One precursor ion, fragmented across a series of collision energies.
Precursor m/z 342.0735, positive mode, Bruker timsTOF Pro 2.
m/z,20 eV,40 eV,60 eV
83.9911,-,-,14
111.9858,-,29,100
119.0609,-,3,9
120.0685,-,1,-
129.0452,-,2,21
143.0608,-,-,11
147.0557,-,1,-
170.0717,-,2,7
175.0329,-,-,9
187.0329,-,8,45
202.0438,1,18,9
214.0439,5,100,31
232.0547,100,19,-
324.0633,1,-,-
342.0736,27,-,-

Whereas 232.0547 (C11H10N3OS+) is the most intense fragment under gentle conditions, 111.9858 (C4H2NOS+) prevails under harsh ones.
1. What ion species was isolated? [M+H]+
2. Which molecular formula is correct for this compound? C17H15N3OS2
3. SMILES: O=C(Nc1ccccc1N1CCc2sccc2C1)c1cscn1
